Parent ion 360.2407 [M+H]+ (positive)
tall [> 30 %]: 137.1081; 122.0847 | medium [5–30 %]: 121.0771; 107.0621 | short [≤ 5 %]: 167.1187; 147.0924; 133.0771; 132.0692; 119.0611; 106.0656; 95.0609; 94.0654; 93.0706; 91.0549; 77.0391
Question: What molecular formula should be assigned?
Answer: C19H29N5O2
Question: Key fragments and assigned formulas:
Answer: 137.1081 C8H13N2+, 122.0847 C7H10N2+, 121.0771 C7H9N2+, 107.0621 C6H7N2+, 95.0609 C5H7N2+
Question: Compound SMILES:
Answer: CN(Cc1cc(C(C)(C)C)[nH]n1)C(=O)C1CCCOC1c1ccnn1C
Question: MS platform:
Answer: Bruker timsTOF Pro 2
Question: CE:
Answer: 60 eV
Question: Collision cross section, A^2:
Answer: 182.9
